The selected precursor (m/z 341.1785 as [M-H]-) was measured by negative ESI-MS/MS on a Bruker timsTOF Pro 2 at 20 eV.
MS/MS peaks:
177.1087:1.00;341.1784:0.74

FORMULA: C19H23FN4O
RDBE: 10
SMILES: O=C(NCc1nncn1C1CC1)C1(c2cccc(F)c2)CCCCC1
NAME: N-[(4-cyclopropyl-4H-1,2,4-triazol-3-yl)methyl]-1-(3-fluorophenyl)cyclohexane-1-carboxamide
